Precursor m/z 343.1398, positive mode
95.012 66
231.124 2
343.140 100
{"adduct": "[M+H]+", "neutral_mass": "342.1328", "formula": "C17H18N4O4", "smiles": "O=C(c1ccoc1)N1CCN(C(=O)c2cc(=O)[nH]c(C3CC3)n2)CC1", "instrument": "Orbitrap ID-X", "collision_energy": "NCE 20%"}
